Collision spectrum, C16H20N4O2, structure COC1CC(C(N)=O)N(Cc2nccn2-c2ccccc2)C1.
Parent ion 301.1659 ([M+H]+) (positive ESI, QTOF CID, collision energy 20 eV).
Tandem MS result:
Product m/z;Abund
301.1667;196
284.1400;58
256.1451;1000
224.1187;345
157.0764;791
Ion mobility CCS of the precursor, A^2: 167.5
